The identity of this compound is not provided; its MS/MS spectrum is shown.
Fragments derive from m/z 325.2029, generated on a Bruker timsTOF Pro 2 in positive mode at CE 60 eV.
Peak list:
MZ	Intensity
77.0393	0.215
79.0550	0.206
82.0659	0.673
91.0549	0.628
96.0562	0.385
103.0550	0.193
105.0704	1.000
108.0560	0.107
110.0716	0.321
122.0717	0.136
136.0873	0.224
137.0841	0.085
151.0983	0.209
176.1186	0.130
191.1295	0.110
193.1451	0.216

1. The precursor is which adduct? [M+H]+
2. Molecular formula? C19H24N4O
3. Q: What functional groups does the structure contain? amide, benzene ring, piperidine
4. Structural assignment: C1CC1n1cnnc1C1CCN(C(=O)CCc2ccccc2)CC1
